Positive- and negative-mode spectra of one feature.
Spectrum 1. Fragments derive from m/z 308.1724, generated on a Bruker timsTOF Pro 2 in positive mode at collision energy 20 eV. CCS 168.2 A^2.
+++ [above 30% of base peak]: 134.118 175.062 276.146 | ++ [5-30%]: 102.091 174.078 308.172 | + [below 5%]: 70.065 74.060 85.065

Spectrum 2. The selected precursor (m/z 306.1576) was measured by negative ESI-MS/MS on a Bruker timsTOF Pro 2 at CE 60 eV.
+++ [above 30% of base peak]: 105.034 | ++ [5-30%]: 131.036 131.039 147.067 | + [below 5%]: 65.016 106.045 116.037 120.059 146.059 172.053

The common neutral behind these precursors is 307.1651 from 308.1724 as [M+H]+; 307.1649 from 306.1576 as [M-H]-.
FORMULA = C14H21N5O3
FRAGMENTS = from the [M-H]- precursor, 147.067 C7H7N4-; 131.036 C6H3N4-
SMILES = COCCC(COC)NC(=O)c1c[nH]nc1-c1cnn(C)c1
